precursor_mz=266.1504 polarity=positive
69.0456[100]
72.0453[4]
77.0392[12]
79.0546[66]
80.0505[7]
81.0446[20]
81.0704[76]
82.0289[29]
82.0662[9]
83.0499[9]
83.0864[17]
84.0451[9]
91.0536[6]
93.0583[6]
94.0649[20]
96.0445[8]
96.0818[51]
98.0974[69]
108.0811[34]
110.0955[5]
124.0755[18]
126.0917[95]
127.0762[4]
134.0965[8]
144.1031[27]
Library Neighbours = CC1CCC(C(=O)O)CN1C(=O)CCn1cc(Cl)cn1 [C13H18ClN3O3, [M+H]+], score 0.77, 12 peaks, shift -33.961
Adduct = [M+H]+
Candidate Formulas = C13H19N3O3 (+1.8 ppm), C8H20ClN7O (+5.0 ppm), C12H24ClNO3 (-5.1 ppm), C7H20N7O2P (+5.7 ppm), C13H22ClF2N (+8.4 ppm); 10 CHNOPSFCl formulas within 10 ppm
Formula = C13H19N3O3
Fragments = 126.0917 C7H12NO+; 81.0704 C6H9+; 69.0456 C3H5N2+
Smiles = CC1CC(C(=O)O)CCN1C(=O)CCn1cccn1
Instrument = Bruker timsTOF Pro 2
Collision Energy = 60 eV
Ccs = 161.6
